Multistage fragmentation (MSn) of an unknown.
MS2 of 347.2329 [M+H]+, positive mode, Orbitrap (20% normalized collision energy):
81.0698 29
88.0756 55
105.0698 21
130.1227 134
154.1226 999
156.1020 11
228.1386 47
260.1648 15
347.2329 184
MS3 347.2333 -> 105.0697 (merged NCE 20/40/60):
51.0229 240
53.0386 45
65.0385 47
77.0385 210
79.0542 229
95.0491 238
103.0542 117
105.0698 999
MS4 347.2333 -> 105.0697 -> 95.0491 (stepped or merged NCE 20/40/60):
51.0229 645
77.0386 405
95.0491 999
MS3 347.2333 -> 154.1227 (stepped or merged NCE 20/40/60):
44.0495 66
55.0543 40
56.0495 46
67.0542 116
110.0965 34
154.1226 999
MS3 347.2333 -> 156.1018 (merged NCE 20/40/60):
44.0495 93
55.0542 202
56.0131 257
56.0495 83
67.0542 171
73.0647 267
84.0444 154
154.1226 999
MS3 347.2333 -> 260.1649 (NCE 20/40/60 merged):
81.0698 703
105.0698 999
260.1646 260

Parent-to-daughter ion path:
C20H31N2O3+ -(C12H22N2O3)-> C8H9+
C20H31N2O3+ -(C11H15NO2)-> C9H16NO+
C20H31N2O3+ -(C12H17NO)-> C8H14NO2+
C20H31N2O3+ -(C4H9NO)-> C16H22NO2+
1. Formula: C20H30N2O3
2. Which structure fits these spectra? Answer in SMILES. COCc1cccc(CNC(=O)CC2(N3CCOCC3)CCCC2)c1
